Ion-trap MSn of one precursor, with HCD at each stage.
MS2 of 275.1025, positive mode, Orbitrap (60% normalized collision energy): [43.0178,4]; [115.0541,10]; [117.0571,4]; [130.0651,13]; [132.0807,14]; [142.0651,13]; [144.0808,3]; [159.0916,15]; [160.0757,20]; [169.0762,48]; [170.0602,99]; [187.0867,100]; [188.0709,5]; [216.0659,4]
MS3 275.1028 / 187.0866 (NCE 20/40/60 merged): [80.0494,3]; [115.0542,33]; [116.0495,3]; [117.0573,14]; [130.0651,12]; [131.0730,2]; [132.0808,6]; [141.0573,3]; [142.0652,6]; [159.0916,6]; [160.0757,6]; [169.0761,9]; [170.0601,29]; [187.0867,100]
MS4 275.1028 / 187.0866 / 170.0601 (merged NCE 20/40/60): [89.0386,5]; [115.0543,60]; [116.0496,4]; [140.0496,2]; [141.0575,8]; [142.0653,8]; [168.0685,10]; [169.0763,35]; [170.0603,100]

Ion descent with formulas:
C14H15N2O4+, minus C3H4O3 gives C11H11N2O+, minus H3N gives C11H8NO+
Question: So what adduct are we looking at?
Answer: [M+H]+
Question: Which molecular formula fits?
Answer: C14H14N2O4
Question: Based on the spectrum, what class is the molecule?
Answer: Carboxylic acids and derivatives / Amino acids, peptides, and analogues
Question: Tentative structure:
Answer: CC(=O)NC(Cc1c[nH]c2ccccc(=O)c12)C(=O)O
